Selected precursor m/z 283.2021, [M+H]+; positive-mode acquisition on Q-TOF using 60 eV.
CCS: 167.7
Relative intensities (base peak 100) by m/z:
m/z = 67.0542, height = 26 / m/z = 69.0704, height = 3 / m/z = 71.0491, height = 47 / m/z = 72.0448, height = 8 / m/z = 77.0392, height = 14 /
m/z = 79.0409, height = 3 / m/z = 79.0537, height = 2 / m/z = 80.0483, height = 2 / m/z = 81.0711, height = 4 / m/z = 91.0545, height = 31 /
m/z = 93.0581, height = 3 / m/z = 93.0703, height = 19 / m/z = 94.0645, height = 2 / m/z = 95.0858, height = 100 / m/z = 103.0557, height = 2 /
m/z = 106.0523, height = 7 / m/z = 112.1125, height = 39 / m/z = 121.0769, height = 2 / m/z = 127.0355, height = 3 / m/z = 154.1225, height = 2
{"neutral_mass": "282.1943", "precursor_ion": "C15H27N2O3+", "fragments": "112.1125 C7H14N+, 95.0858 C7H11+, 71.0491 C4H7O+", "formula": "C15H26N2O3", "smiles": "NC(=O)CC(NC(=O)CC1CCCO1)C1CCCCC1"}
